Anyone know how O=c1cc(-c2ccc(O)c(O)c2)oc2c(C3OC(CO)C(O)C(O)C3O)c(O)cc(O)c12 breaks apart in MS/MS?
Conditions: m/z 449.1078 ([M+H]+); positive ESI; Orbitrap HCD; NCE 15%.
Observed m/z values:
- 449.1075[100] = C21H21O11+
- 431.0969[14] = C21H19O10+
- 329.0654[13] = C17H13O7+
- 413.0872[5] = C21H17O9+
- 383.0745[3] = C20H15O8+
- 299.0539[2] = C16H11O6+
- 353.0648[2] = C19H13O7+
